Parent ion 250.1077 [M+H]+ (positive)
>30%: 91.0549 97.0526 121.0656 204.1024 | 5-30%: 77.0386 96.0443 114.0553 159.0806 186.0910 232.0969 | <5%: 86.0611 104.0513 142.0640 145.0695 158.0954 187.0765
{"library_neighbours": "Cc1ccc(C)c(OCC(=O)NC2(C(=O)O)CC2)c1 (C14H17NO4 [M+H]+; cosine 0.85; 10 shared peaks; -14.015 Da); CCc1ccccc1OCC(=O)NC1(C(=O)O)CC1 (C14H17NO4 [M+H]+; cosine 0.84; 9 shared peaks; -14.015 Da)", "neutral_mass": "249.1001", "formula": "C13H15NO4", "fragments": "232.0969 C13H14NO3+, 204.1024 C12H14NO2+, 121.0656 C8H9O+, 97.0526 C5H7NO+, 91.0549 C7H7+", "neutral_losses": "H2O (water) to 232.0969; CH2O2 (formic acid (or H2O + CO)) to 204.1024", "smiles": "Cc1ccccc1OCC(=O)NC1(C(=O)O)CC1", "name": "1-[2-(2-methylphenoxy)acetamido]cyclopropane-1-carboxylic acid", "instrument": "Bruker timsTOF Pro 2", "collision_energy": "20/40/60 eV combined"}
